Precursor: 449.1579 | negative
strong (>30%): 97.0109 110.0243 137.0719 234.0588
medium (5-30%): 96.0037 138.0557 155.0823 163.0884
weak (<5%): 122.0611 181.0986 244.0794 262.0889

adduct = [M+HCOO]-
formula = C21H28N2O2S2
fragments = 234.0588 C12H12NO2S-; 181.0986 C9H13N2O2-; 163.0884 C9H11N2O-; 155.0823 C7H11N2O2-; 138.0557 C7H8NO2-; 137.0719 C7H9N2O-; 97.0109 C5H5S-; 96.0037 C5H4S-
smiles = CC(Cc1cccs1)NC(=O)C1CCCC1C(=O)NC(C)Cc1cccs1
instrument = Bruker timsTOF Pro 2
collision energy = 60 eV
ccs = 206.5
